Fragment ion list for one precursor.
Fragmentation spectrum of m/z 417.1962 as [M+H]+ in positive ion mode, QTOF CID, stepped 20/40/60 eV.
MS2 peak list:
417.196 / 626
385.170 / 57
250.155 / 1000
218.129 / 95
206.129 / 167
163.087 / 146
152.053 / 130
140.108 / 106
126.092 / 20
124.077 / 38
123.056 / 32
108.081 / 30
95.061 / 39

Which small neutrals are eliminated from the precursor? CH4O (methanol) to 385.170. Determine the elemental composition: C21H28N4O3S. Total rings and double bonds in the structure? 10. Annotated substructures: amide; methoxy; tertiary amine; thioether; benzene ring; piperidine. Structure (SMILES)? COC1(c2nc(C3CC3)no2)CCN(C(C)C(=O)Nc2cccc(SC)c2)CC1.
